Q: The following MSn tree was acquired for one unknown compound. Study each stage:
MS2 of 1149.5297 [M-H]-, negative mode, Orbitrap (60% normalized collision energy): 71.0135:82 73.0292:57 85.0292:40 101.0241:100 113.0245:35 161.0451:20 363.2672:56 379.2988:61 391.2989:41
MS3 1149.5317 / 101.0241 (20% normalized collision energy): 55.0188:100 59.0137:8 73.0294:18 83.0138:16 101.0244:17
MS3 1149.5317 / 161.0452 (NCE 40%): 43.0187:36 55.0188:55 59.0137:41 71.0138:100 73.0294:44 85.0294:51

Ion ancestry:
C54H85O26-, minus C50H80O23 gives C4H5O3-
C54H85O26-, minus C48H76O21 gives C6H9O5-
formula	C54H86O26
class	Prenol lipids / Terpene glycosides
smiles	CC1OC(OC2C(CO)OC(OCC3OC(OC(=O)C45CCC6(C)C(=CCC7C8(C)CC(O)C(O)C(C)(C(=O)O)C8CCC76C)C4CC(C)(C)CC5O)C(OC4OC(CO)C(O)C(O)C4O)C(O)C3O)C(O)C2O)C(O)C(O)C1O
